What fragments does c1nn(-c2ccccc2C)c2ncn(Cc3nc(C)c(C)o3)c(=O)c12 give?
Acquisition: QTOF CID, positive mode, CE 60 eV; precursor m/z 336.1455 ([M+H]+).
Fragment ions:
HIGH [30-100%]: m/z 110.0604 [C6H8NO+]
MID [5-30%]: m/z 145.0763	69.0337
LOW [0-5%]: m/z 200.0826	172.0872	155.0613	91.0546 [C7H7+]	82.0651 [C5H8N+]	68.0496 [C4H6N+]
